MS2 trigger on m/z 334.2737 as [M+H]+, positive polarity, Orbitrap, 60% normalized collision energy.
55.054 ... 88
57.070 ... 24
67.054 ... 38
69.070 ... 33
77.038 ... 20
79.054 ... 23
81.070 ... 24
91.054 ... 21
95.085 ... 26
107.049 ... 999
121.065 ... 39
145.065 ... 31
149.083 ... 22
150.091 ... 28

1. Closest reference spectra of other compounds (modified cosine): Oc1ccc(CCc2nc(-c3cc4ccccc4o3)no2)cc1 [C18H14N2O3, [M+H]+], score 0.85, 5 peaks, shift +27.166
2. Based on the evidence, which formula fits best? C21H35NO2
3. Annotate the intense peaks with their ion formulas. 121.065 C8H9O+, 107.049 C7H7O+, 69.070 C5H9+, 67.054 C5H7+, 55.054 C4H7+
4. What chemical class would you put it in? Benzenoids > Benzene and substituted derivatives > Phenethylamines
5. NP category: Alkaloids > Peptide alkaloids > Simple amide alkaloids
6. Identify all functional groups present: phenol; alcohol; secondary amine; benzene ring
7. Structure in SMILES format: CCC(C)CC(C)C=CCCC(O)C(Cc1ccc(O)cc1)NC
8. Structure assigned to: 4-[(E)-3-Hydroxy-8,10-dimethyl-2-(methylamino)dodec-6-enyl]phenol
9. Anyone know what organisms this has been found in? Pseudallescheria boydii
